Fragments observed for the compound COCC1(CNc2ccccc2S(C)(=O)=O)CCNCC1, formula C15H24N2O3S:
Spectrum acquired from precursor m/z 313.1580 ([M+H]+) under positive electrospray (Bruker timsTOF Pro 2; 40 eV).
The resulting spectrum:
81.0708:3 82.0661:5 98.0971:3 110.0970:12 142.1234:100
144.0815:2 157.0891:3 184.0437:15
